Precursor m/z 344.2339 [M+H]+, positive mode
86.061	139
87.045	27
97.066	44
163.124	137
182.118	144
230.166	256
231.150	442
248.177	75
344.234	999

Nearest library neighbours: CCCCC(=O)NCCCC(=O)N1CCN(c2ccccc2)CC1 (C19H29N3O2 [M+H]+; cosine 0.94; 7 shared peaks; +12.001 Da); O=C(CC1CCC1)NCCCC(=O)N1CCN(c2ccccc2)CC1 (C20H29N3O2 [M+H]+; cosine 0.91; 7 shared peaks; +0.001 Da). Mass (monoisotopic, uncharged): 343.2260. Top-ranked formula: C20H29N3O2. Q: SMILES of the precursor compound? O=C(NCCCC(=O)N1CCN(c2ccccc2)CC1)C1CCCC1. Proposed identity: N-[4-oxo-4-(4-phenylpiperazin-1-yl)butyl]cyclopentanecarboxamide. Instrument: Bruker timsTOF Pro 2. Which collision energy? 20 eV. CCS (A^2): 185.3.
